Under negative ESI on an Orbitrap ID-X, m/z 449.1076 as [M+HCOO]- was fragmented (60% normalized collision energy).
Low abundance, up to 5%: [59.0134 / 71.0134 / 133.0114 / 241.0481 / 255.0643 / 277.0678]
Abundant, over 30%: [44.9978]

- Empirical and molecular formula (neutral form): C21H21FO5S
- Tentative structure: OCC1OC(c2ccc(F)c(Cc3cc4ccccc4s3)c2)C(O)C(O)C1O
- Compound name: Ipragliflozin
